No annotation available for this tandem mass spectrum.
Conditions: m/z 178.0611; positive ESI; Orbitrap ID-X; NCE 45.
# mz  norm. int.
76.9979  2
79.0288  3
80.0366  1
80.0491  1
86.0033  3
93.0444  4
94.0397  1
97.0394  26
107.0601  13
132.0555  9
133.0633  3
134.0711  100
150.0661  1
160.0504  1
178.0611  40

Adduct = [M+H]+
Neutral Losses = CO2 (carbon dioxide) to 134.0711; CH2O2 (formic acid (or H2O + CO)) to 132.0555
Formula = C8H7N3O2
Groups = carboxylic acid; imidazole; pyrimidine
Smiles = Cc1nc2ncccn2c1C(=O)O
